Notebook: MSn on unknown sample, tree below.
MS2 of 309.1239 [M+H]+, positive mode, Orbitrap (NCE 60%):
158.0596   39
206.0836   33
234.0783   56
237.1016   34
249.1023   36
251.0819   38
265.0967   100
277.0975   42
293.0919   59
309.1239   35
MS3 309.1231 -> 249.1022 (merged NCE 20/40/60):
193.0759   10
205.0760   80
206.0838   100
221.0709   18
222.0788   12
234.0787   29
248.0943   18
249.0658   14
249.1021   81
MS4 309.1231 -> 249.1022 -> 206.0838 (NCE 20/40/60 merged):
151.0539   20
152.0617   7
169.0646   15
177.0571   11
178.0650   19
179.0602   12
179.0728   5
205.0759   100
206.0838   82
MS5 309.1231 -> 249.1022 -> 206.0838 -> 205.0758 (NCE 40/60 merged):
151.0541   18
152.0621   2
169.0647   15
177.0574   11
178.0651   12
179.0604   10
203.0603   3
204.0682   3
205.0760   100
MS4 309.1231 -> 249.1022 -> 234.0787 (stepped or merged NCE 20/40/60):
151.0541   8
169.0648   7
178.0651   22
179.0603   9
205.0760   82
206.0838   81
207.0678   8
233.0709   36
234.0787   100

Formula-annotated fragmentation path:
C18H17N2O3+ -(C2H4O2)-> C16H13N2O+ -(C2H3O)-> C14H10N2+ -(H)-> C14H9N2+
C18H17N2O3+ -(C2H4O2)-> C16H13N2O+ -(CH3)-> C15H10N2O+
Suggest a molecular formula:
C18H16N2O3
SMILES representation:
COc1ccc(-c2cncnc2-c2ccc(OC)cc2O)cc1
